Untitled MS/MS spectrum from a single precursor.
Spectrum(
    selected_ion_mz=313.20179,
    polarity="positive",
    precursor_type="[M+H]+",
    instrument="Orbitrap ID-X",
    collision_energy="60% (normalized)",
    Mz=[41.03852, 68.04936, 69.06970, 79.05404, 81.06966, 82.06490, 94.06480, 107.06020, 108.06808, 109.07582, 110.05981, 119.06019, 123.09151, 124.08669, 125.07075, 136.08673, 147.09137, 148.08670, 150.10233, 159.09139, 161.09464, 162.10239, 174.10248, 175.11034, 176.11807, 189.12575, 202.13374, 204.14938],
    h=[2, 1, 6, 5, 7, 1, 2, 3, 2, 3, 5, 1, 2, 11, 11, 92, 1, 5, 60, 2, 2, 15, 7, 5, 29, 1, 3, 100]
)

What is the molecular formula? C18H24N4O
Best-matching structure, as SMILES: C1(COc2ncccc2C)CCN(c2nc(C)cc(C)n2)CC1
